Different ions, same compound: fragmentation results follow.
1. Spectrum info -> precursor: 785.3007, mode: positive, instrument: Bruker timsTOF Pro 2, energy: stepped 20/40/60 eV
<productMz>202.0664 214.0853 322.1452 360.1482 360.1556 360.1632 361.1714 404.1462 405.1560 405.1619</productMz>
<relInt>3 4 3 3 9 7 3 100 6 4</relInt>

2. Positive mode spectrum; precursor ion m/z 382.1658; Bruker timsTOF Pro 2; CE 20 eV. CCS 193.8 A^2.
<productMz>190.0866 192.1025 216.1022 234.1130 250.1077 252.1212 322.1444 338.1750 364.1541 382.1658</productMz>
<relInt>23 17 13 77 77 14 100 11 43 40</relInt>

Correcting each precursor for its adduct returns 381.1557 from 785.3007 as [2M+Na]+, 381.1585 from 382.1658 as [M+H]+.
{"formula": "C22H23NO5", "fragments": "from the [2M+Na]+ precursor, 404.1462 C22H23NNaO5+, 360.1556 C21H23NNaO3+, 214.0853 C13H12NO2+", "smiles": "COc1cc2c(cc1OC)C(CC(=O)O)N(C(=O)C1Cc3ccccc31)CC2"}
